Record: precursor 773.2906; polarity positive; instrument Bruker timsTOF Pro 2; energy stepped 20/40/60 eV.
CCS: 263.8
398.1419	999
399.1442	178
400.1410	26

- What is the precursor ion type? [2M+Na]+
- Best-fit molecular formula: C20H25NO4S
